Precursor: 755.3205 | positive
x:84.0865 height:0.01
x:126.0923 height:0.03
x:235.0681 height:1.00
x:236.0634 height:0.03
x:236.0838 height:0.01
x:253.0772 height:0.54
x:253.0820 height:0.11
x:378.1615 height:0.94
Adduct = [2M+H]+
Formula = C19H21F2N3O3
Fragments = 235.0681 C12H9F2N2O+; 126.0923 C7H12NO+
Smiles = c1(C)nn(-c2ccc(F)cc2F)c(C)c1C(=O)OCC(=O)NC1CCCC1
Instrument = Bruker timsTOF Pro 2
Collision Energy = 60 eV
Ccs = 274.0
